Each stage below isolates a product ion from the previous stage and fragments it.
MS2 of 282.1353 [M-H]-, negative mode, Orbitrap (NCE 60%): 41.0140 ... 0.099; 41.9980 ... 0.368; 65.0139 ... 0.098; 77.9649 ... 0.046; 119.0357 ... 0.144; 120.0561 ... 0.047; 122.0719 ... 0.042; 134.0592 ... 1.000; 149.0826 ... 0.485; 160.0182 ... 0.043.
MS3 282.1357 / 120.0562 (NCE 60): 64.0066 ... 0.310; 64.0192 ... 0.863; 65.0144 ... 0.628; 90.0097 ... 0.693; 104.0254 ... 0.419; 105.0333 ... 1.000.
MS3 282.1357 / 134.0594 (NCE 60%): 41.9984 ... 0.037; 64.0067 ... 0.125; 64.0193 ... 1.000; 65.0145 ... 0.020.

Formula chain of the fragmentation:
C15H16N5O-, minus C9H10N2O gives C6H6N3-
C15H16N5O-, minus C9H10NO gives C6H6N4-
1. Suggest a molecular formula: C15H17N5O
2. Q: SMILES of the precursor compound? CCc1nn(C)c2n[nH]c(NC(=O)c3ccc(C)cc3)c12
